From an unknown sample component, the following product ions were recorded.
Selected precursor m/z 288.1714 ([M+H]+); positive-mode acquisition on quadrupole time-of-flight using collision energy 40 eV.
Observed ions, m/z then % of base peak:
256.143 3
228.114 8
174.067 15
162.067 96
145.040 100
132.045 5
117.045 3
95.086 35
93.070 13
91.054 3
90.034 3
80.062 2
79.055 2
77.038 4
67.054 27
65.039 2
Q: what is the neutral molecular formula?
C16H21N3O2
State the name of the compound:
2-({[1-(2-methoxyethyl)cyclobutyl]methyl}amino)-3,4-dihydroquinazolin-4-one
Propose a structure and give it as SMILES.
N(CC1(CCOC)CCC1)c1nc2ccccc2c(=O)[nH]1
